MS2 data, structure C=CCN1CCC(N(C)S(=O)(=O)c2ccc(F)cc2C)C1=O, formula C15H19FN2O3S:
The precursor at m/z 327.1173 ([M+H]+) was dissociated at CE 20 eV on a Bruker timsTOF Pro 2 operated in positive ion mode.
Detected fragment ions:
**small peaks [0-5%]** 124.076; 125.108; 137.108; 242.065
**mid-size peaks [5-30%]** 70.066; 109.045; 125.084; 153.103; 173.007; 189.070
**big peaks [30-100%]** 217.065; 327.118
